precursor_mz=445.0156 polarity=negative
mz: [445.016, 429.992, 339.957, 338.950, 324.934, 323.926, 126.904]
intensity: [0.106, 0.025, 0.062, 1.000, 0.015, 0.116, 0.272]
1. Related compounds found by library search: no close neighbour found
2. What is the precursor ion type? [M-H]-
3. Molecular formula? C18H15IN4O2
4. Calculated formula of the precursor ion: C18H14IN4O2-
5. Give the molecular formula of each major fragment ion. 339.957 C11H7IN3O2-; 338.950 C11H6IN3O2-; 323.926 C10H3IN3O2-; 126.904 I-
6. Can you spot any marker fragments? 126.904 = iodide
7. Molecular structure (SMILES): c1(I)cc2ncc3[nH]c(=O)n(C(C)c4ccccn4)c3c2cc1OC
8. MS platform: Orbitrap ID-X
9. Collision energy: NCE 30
